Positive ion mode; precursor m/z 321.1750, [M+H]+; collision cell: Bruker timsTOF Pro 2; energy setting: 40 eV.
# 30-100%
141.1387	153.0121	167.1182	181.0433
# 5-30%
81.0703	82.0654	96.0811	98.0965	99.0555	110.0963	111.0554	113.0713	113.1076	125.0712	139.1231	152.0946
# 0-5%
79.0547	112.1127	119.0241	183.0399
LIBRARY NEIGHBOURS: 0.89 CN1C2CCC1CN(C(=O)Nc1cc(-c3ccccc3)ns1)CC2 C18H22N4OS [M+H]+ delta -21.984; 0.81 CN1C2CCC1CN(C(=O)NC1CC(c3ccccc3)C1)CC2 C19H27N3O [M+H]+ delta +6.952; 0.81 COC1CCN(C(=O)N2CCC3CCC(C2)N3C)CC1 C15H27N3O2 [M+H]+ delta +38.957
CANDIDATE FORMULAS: C17H30Cl2O (+1.1 ppm), C16H24N4OS (+2.0 ppm), C18H25ClN2O (+6.8 ppm); 27 CHNOPSFCl formulas within 10 ppm
FORMULA: C16H24N4OS
FRAGMENTS: 181.0433 C8H9N2OS+; 167.1182 C9H15N2O+; 153.0121 C6H5N2OS+; 141.1387 C8H17N2+; 99.0555 C4H7N2O+
SMILES: CCSc1ccc(NC(=O)N2CCC3CCC(C2)N3C)cn1
